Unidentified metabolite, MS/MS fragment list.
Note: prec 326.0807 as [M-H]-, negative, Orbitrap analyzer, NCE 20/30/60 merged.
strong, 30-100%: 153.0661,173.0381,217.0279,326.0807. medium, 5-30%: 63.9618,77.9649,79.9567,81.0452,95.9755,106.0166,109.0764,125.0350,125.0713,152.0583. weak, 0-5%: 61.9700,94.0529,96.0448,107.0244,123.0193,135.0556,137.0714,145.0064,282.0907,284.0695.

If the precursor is [M-H]-, then M = 326.0807 + 1.0073 = 327.0880 Da.
Got 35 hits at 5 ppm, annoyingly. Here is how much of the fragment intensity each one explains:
C14H10FN7O2 -0.1 ppm, 88%
C8H18ClN7O3S -0.2 ppm, 99%
C11H19F2N3O2S2 -2.1 ppm, 94%
C13H17N3O5S -2.8 ppm, 99%
C11H11F2N7O3 -3.6 ppm, 88%
Coverage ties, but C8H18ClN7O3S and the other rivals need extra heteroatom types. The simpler C13H17N3O5S is right (-2.8 ppm; RDBE 7).
MS2 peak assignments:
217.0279 C7H9N2O4S-, loss of C6H7NO
173.0381 C6H9N2O2S-, loss of C7H7NO3
153.0661 C7H9N2O2-, loss of C6H7NO3S
109.0764 C6H9N2-, loss of C7H7NO5S
63.9618 O2S-, loss of C13H16N3O3
Likely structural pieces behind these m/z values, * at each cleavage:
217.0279 *OC(=O)C1=CN(CC)S(=O)(=O)N=C1C
173.0381 *C1=CN(CC)S(=O)(=O)N=C1C
Identified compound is (3,5-DIMETHYL-4-ISOXAZOLYL)METHYL 2-ETHYL-5-METHYL-2H-1,2,6-THIADIAZINE-4-CARBOXYLATE 1,1-DIOXIDE; C13H17N3O5S; n1oc(C)c(COC(=O)C2=CN(CC)S(=O)(=O)N=C2C)c1C
